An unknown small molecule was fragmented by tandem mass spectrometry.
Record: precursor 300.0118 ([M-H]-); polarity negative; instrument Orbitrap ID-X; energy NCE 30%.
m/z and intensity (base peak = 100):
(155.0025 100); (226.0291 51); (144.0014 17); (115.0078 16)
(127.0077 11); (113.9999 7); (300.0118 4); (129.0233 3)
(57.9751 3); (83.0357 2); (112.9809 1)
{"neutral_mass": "301.0200", "precursor_ion": "C10H8ClFN5OS-", "formula": "C10H9ClFN5OS", "rdbe": "8", "class": "Benzenoids > Benzene and substituted derivatives > Anilides", "groups": "amide, thioether, benzene ring, aryl fluoride, aryl chloride", "smiles": "Nc1nc(SCC(=O)Nc2ccc(F)c(Cl)c2)n[nH]1"}
